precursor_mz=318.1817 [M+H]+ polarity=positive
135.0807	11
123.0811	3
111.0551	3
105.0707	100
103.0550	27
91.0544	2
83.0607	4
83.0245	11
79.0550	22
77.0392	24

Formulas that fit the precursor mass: C17H23N3O3 (+1.5 ppm), C12H23F4N3O2 (+5.6 ppm), C11H25F2N3O5 (-5.7 ppm); 23 CHNOPSFCl formulas within 10 ppm. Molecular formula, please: C17H23N3O3. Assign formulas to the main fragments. 135.0807 C9H11O+, 111.0551 C5H7N2O+, 105.0707 C8H9+, 103.0550 C8H7+, 83.0607 C4H7N2+, 83.0245 C3H3N2O+, 79.0550 C6H7+, 77.0392 C6H5+. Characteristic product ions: 77.0392 = phenyl. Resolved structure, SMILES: Cc1ccc(C)c(OCCC(=O)N(C)C(C)c2nc(C)no2)c1. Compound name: 3-(2,5-dimethylphenoxy)-N-methyl-N-[1-(3-methyl-1,2,4-oxadiazol-5-yl)ethyl]propanamide. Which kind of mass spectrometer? Bruker timsTOF Pro 2. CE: 60 eV. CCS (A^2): 182.2.
